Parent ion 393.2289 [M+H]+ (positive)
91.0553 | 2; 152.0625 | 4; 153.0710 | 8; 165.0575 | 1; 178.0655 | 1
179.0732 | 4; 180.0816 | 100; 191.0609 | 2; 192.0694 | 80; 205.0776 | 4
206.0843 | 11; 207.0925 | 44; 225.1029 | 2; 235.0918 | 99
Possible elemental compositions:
C23H28N4O2 (+1.0 ppm), C18H31F3N4S (-1.3 ppm), C11H25F5N10 (+8.3 ppm); 54 CHNOPSFCl formulas within 10 ppm
Predicted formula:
C23H28N4O2
Looking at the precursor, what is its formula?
C23H29N4O2+
What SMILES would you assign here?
CCC(CO)N1CCN(C(=O)c2ccc3c(c2)ncn3-c2cccc(C)c2)CC1
MS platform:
Bruker timsTOF Pro 2
Collision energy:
60 eV
Collision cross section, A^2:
211.8
